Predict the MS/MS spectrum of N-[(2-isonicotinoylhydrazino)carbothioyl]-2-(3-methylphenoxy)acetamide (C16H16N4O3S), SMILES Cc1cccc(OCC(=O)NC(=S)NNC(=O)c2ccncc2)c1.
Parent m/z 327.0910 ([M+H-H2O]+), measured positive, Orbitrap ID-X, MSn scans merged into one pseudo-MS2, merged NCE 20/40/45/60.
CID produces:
|| ProductMz || Abund || annotation ||
|| 105.0446 || 100 || C6H5N2+ ||
|| 327.0910 || 58 || C16H15N4O2S+ ||
|| 51.0229 || 32 ||  ||
|| 179.0387 || 18 || C7H7N4S+ ||
|| 78.0338 || 14 || C5H4N+ ||
|| 123.0137 || 13 ||  ||
|| 191.0386 || 12 || C8H7N4S+ ||
|| 120.0556 || 6 || C6H6N3+ ||
|| 79.0416 || 6 || C5H5N+ ||
|| 80.0494 || 3 || C5H6N+ ||
|| 124.0215 || 3 ||  ||
|| 220.0414 || 2 ||  ||
